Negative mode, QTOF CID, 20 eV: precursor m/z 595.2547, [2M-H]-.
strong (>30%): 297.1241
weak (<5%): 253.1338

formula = C17H18N2O3
precursor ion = C34H35N4O6-
smiles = Cc1ccc2cc(C(=O)NC3(C(=O)O)CCC3)c(C)nc2c1
